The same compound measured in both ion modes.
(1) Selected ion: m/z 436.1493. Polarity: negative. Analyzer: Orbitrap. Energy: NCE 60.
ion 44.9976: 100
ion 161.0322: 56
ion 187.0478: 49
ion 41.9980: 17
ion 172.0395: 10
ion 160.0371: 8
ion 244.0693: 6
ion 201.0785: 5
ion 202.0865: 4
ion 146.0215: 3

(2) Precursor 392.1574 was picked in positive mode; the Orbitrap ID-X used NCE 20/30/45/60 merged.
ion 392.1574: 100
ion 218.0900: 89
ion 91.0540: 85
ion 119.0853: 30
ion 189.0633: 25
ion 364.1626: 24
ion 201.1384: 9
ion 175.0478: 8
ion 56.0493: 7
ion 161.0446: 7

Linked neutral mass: 391.1511 from 436.1493 as [M+HCOO]-, 391.1501 from 392.1574 as [M+H]+
Question: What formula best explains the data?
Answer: C20H20F3N3O2
Question: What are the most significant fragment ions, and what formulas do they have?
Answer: from the [M+HCOO]- precursor, 202.0865 C12H12NO2-; 41.9980 CNO-
Question: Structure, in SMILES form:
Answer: FC(F)(F)c1cc(N2CCN(C(=O)C(CC)c3ccccc3)CC2=O)ccn1
